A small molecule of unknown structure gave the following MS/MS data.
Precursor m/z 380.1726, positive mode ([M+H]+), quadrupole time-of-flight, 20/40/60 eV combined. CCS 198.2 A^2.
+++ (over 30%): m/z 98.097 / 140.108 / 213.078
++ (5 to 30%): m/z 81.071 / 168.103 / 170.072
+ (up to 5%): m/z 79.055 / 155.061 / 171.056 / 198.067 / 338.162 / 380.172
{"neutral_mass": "379.1644", "fragments": "213.078 C11H9N4O+, 140.108 C8H14NO+, 98.097 C6H12N+", "formula": "C20H21N5O3", "rdbe": "13", "groups": "amide; benzene ring; pyrimidine", "smiles": "CC(=O)NC(c1nc(-c2ccc(Oc3ncccn3)cc2)no1)C1CCCC1"}
